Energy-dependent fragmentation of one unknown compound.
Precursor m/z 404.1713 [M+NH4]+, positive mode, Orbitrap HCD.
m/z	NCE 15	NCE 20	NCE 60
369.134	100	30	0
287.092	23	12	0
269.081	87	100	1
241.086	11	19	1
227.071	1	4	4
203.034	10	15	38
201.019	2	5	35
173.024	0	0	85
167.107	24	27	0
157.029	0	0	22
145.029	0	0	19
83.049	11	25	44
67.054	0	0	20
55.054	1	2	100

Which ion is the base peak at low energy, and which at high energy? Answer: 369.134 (C21H21O6+) and 55.054 (C4H7+), respectively.
Question: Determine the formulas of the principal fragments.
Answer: 369.134 C21H21O6+, 287.092 C16H15O5+, 269.081 C16H13O4+, 241.086 C15H13O3+, 203.034 C11H7O4+, 201.019 C11H5O4+, 173.024 C10H5O3+, 167.107 C10H15O2+
Question: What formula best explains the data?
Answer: C21H22O7
Question: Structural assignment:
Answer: CC=C(C)C(=O)OC(C)(C)C(O)COc1c2occc2cc2ccc(=O)oc12
